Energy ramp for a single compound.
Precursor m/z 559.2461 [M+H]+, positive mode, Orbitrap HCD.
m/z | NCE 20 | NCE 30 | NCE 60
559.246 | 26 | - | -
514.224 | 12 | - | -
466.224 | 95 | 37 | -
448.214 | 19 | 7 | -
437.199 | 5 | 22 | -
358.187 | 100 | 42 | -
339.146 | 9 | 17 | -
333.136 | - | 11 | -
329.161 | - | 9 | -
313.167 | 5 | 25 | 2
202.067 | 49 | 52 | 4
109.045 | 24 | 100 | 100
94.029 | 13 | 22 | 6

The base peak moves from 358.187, C18H24N5O3+, at the lowest energy to 109.045, C7H6F+, at the highest.
MS2 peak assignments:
514.224 C29H29FN5O3+, 466.224 C25H29FN5O3+, 448.214 C28H26N5O+, 437.199 C24H26FN4O3+, 358.187 C18H24N5O3+, 339.146 C18H19N4O3+, 109.045 C7H6F+, 94.029 C5H4NO+
Elemental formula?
C30H31FN6O4
Structure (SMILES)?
c1ccc(C(=O)N2Cc3c(C(=O)Nc4cc(C)c(OC)c(C)c4)nn(Cc4ccc(F)cc4)c3C(C)(C(N)=O)C2)[nH]1
